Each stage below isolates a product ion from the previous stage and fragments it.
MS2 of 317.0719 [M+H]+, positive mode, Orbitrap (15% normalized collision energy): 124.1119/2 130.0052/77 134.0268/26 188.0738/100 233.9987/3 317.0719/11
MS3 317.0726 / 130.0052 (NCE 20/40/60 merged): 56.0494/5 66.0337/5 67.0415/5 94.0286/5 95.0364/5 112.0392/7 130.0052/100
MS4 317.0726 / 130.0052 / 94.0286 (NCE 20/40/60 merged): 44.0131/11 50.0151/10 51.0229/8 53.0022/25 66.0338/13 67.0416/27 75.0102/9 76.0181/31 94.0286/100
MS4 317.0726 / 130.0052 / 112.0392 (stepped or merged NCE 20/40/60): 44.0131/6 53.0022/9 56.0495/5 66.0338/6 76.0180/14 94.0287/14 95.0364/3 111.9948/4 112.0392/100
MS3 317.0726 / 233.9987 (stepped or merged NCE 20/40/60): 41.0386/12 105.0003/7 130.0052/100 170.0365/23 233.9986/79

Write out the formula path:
C13H18ClN2O3S+, minus C8H13NO2S gives C5H5ClNO+, minus ClH gives C5H4NO+
Proposed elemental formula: C13H17ClN2O3S. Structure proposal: O=S(=O)(C1CC1)N1CCC(Oc2ccncc2Cl)CC1.
